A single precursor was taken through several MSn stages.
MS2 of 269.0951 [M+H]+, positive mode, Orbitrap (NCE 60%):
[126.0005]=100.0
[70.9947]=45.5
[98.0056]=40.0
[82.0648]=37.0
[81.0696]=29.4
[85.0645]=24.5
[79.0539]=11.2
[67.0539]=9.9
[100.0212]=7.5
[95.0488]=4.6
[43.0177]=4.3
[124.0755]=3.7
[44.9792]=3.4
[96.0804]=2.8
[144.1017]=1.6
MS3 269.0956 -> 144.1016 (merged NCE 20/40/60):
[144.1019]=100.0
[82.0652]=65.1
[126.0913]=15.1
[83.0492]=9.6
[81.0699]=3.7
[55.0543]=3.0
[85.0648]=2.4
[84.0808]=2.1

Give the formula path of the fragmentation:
C12H17N2O3S+ -(C5H3NOS)-> C7H14NO2+
{"formula": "C12H16N2O3S", "smiles": "Cc1ncsc1C(=O)N1CCC(CC(=O)O)CC1"}
